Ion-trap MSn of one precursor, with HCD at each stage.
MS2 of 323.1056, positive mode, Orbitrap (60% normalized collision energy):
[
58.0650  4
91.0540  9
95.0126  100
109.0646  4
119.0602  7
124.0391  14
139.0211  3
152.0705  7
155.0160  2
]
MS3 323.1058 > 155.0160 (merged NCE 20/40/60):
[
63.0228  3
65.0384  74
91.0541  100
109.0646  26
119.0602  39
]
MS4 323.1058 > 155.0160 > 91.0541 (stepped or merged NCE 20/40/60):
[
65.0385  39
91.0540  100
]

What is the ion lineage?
C15H19N2O4S+ -(C8H12N2O2)-> C7H7O2S+ -(O2S)-> C7H7+
1. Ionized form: [M+H]+
2. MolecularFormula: C15H18N2O4S
3. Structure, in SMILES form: Cc1ccc(S(=O)(=O)NCCCNC(=O)c2ccco2)cc1
